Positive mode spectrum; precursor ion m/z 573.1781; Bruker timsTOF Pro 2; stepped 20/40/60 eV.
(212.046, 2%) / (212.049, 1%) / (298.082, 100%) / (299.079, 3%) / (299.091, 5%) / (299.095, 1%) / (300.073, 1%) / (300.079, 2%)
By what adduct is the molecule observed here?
[2M+Na]+
Neutral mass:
275.0940
Which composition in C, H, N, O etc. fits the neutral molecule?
C10H17N3O4S
Formula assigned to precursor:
C20H34N6NaO8S2+
Identify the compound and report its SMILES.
CC(C)n1cc(S(=O)(=O)NC(C)(C)C(=O)O)cn1
